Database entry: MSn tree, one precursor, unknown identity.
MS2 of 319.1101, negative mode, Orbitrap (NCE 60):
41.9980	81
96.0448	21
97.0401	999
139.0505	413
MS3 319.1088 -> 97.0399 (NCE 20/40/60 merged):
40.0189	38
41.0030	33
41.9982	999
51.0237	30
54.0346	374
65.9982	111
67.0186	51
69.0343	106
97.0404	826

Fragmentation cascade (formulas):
C16H16FN2O4- -(C12H11FO3)-> C4H5N2O-
1. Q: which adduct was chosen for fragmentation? [M-H]-
2. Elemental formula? C16H17FN2O4
3. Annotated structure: COC(=O)C1C(c2cccc(F)c2)c2c([nH][nH]c2=O)CC1(C)O
